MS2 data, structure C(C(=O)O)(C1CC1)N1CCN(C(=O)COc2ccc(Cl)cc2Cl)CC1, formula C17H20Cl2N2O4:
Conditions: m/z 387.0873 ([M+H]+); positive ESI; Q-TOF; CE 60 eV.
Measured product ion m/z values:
Major [> 30 %]: 68.050 [C4H6N+], 80.051 [C5H6N+], 82.066 [C5H8N+], 84.069 [C4H8N2+], 85.053 [C4H7NO+], 85.077 [C4H9N2+], 87.092 [C4H11N2+], 96.081 [C6H10N+], 97.077 [C5H9N2+], 109.076 [C6H9N2+], 111.000 [C6H4Cl+], 112.076 [C6H10NO+], 123.092 [C7H11N2+], 139.123 [C8H15N2+], 144.961 [C6H3Cl2+], 174.972 [C7H5Cl2O+]
